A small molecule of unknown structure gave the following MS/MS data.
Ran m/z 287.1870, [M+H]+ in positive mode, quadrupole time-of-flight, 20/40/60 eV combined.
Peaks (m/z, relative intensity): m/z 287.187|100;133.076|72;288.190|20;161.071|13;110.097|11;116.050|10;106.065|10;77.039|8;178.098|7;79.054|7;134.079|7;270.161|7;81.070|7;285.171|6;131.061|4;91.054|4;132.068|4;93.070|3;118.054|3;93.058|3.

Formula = C16H22N4O
Smiles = NC1CN(C(=O)c2ccc3c(n2)CNCC3)CC12CCC2
